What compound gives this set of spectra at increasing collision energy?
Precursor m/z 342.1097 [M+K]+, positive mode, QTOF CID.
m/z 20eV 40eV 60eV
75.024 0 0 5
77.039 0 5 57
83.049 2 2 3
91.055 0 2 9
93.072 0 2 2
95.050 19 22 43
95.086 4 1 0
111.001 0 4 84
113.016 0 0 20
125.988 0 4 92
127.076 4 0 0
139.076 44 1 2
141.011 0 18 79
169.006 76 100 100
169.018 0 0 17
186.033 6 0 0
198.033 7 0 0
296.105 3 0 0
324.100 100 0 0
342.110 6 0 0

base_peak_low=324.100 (C17H19KNO3+); base_peak_high=169.006 (C9H6KO+)
- What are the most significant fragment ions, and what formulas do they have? 324.100 C17H19KNO3+, 169.018 C10H3NO2+, 169.006 C9H6KO+, 139.076 C8H11O2+, 95.050 C6H7O+, 77.039 C6H5+
- Elemental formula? C17H21NO4
- Annotated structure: c1cccc2c1C(=O)OC2CC(=O)N1CCCOC(C)(C)C1
